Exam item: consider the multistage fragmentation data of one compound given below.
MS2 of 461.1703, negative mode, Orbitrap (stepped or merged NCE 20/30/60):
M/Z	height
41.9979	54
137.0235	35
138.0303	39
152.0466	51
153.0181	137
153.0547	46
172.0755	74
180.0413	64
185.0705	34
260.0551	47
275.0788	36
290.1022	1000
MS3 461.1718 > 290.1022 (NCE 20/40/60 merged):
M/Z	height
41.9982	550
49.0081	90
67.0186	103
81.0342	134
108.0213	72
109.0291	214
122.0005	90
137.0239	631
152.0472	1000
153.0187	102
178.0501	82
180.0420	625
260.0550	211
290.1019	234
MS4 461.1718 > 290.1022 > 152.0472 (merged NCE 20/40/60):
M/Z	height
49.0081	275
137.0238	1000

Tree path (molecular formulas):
C26H25N2O6- -(C11H9NO)-> C15H16NO5- -(C7H8NO2)-> C8H8O3-
Q: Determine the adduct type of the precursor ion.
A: [M-H]-
Q: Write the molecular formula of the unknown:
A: C26H26N2O6
Q: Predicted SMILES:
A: c1(CN(Cc2ccco2)C(=O)c2cc(OC)c(OC)c(OC)c2)cc2ccc(C)cc2[nH]c1=O
